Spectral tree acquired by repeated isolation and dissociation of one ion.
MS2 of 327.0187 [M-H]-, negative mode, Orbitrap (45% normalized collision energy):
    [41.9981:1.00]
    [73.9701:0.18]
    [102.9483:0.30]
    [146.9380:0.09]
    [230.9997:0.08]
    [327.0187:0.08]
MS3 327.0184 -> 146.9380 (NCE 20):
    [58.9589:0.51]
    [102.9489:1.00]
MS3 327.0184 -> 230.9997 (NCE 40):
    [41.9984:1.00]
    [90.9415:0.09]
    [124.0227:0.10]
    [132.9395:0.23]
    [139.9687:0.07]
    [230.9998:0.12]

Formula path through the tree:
C11H11ClF3N2O2S- -(C3H3F3)-> C8H8ClN2O2S-
Molecular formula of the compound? C11H12ClF3N2O2S
Can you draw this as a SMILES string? O=C(c1s[nH]c(=O)c1Cl)N(CCC(F)(F)F)CC1CC1
